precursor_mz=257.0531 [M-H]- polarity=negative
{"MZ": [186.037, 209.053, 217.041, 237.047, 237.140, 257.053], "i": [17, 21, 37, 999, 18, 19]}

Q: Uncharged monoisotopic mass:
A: 258.0605
Q: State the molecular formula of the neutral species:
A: C14H8F2N2O
Q: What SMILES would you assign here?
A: N#Cc1cccc(C(=O)Nc2ccc(F)cc2F)c1
Q: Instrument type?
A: Bruker timsTOF Pro 2
Q: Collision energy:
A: 20 eV
Q: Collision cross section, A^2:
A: 153.2
